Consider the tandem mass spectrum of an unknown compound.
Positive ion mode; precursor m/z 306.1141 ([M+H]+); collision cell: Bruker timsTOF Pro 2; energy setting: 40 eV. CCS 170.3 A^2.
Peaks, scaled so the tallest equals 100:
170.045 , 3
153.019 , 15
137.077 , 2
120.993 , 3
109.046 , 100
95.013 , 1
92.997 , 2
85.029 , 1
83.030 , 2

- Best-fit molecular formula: C16H16FNO4
- Translate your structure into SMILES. COC(=O)c1coc(C(=O)NC(C)Cc2ccc(F)cc2)c1
